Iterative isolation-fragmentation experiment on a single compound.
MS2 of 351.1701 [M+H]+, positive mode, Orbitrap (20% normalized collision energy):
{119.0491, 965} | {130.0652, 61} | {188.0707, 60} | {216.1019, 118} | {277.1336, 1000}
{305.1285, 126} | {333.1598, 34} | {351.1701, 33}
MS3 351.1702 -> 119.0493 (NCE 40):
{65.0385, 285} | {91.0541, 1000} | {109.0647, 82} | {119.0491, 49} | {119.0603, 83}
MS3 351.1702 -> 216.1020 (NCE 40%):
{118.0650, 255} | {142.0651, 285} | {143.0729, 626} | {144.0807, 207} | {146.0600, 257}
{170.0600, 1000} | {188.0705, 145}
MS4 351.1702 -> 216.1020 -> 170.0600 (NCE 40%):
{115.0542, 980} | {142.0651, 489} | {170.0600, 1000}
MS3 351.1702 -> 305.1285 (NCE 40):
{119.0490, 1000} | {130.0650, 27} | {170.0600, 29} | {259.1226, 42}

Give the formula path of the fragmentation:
C21H23N2O3+ -(C13H16N2O2)-> C8H7O+
C21H23N2O3+ -(C8H9NO)-> C13H14NO2+ -(C2H6O)-> C11H8NO+
C21H23N2O3+ -(C2H6O)-> C19H17N2O2+
Molecular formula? C21H22N2O3. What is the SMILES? c1cccc2[nH]cc(CC(NC(=O)c3ccc(C)cc3)C(=O)OCC)c12.
